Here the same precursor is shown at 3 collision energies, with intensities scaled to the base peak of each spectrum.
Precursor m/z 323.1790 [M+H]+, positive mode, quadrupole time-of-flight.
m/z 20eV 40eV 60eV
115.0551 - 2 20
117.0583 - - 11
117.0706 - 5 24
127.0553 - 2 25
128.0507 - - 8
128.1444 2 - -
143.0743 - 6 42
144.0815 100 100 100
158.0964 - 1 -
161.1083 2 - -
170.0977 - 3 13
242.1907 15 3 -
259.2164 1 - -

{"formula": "C17H26N2O2S", "smiles": "CCCC(CCC)S(=O)(=O)NCCc1c[nH]c2ccccc12"}
